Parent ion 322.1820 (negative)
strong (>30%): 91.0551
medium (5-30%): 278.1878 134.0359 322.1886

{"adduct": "[M-H]-", "candidate_formulas": "C15H31Cl2N3 (-0.7 ppm), C18H26FNO3 (-1.2 ppm), C21H25NO2 (+2.3 ppm), C13H29N3O4S (+4.3 ppm), C13H30ClN5S (-5.5 ppm); 22 CHNOPSFCl formulas within 10 ppm", "formula": "C21H25NO2", "smiles": "O=C(O)c1cccc(CNC2(Cc3ccccc3)CCCCC2)c1", "name": "3-{[(1-benzylcyclohexyl)amino]methyl}benzoic acid", "instrument": "Bruker timsTOF Pro 2", "collision_energy": "40 eV", "ccs": "190.4"}
